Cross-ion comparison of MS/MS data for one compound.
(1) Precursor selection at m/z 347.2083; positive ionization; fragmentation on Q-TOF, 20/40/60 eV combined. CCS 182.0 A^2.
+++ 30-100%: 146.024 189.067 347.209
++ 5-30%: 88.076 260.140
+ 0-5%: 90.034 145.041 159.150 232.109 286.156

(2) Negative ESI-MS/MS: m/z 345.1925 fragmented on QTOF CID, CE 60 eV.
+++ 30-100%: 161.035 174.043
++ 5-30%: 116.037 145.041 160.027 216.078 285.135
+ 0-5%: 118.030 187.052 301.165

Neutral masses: 346.2010 from 347.2083 as [M+H]+; 346.1998 from 345.1925 as [M-H]-.
Q: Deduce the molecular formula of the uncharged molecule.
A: C18H26N4O3
Q: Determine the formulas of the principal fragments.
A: from the [M+H]+ precursor, 260.140 C14H18N3O2+, 189.067 C10H9N2O2+, 88.076 C4H10NO+
Q: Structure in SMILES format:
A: CC1(C)CN(c2nc3ccccc3c(=O)n2CCO)CCN1CCO
Q: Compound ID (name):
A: 3-(2-hydroxyethyl)-2-[4-(2-hydroxyethyl)-3,3-dimethylpiperazin-1-yl]-3,4-dihydroquinazolin-4-one
